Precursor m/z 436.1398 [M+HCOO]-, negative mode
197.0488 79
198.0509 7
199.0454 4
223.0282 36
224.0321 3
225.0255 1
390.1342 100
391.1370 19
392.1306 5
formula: C18H22ClN5O3
precursor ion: C19H23ClN5O5-
neutral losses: CH2O2 (formic acid from the adduct) to 390.1342
smiles: O=C(NCCNC(=O)c1ccc(Cl)cc1)Nc1cnn(CC2CCCO2)c1
instrument: Bruker timsTOF Pro 2
collision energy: 20 eV
ccs: 211.1
